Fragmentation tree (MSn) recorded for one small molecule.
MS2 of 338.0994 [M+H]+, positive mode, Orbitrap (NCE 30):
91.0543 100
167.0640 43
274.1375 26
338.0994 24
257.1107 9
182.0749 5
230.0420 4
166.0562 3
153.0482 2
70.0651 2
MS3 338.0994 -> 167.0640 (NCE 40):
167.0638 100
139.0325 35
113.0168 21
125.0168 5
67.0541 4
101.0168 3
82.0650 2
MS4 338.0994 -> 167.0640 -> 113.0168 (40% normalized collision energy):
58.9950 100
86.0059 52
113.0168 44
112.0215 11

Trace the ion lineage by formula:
C15H20N3O2S2+ -(C7H9NO2S)-> C8H11N2S+ -(C4H6)-> C4H5N2S+
What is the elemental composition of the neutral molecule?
C15H19N3O2S2
Write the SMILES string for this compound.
c1ccc(CS(=O)(=O)NCC2CCCN2c2nccs2)cc1
